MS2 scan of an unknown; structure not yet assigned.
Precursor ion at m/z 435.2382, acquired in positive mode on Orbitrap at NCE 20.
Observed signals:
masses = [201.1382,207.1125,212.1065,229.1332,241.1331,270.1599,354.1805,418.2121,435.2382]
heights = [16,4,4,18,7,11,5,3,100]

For [M+H]+ the neutral molecule weighs 435.2382 - 1.0073 = 434.2309.
Against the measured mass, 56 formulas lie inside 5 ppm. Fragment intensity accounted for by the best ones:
C20H31ClN8O 0.0 ppm, 100%
C19H31N8O2P +0.4 ppm, 96%
C18H27FN10O2 +1.6 ppm, 89%
C25H30N4O3 -2.0 ppm, 100%
Result: C25H30N4O3 (-2.0 ppm, RDBE 13). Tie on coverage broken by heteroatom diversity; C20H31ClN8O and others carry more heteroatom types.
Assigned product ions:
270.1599 C16H20N3O+, loss of C9H11NO2
241.1331 C15H17N2O+, loss of C10H14N2O2
229.1332 C14H17N2O+, loss of C11H14N2O2
212.1065 C14H14NO+, loss of C11H17N3O2
201.1382 C13H17N2+, loss of C12H14N2O3
Fragment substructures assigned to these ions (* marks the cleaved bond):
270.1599 *CN1CCC2(CC1)N=C(c1ccc(C)c(C)c1)C(=O)N2
241.1331 *CCC1(CC*)N=C(c2ccc(C)c(C)c2)C(=O)N1
Identified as Cc1ccc(C2=NC3(CCN(CC(=O)NCc4cccc(OC)c4)CC3)NC2=O)cc1C (molecular formula C25H30N4O3).
